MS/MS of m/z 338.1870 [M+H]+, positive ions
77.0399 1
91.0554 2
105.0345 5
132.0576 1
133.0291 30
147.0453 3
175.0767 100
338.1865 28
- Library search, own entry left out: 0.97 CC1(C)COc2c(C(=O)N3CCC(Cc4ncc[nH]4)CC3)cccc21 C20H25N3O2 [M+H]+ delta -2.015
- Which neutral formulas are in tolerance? C11H25FN7O2P (+1.7 ppm), C20H23N3O2 (+2.1 ppm), C12H27N5O4S (+4.0 ppm), C15H24ClN7 (+4.6 ppm), C18H22F3N3 (+9.3 ppm); 30 CHNOPSFCl formulas within 10 ppm
- Neutral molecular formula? C20H23N3O2
- Which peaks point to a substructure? 105.0345 = benzoyl
- Assigned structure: CC1(C)COc2c(C(=O)N3CCC(c4ccncn4)CC3)cccc21
- Compound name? 4-[1-(3,3-dimethyl-2,3-dihydro-1-benzofuran-7-carbonyl)piperidin-4-yl]pyrimidine
- Instrument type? Bruker timsTOF Pro 2
- Which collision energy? 20/40/60 eV combined
- CCS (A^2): 184.7
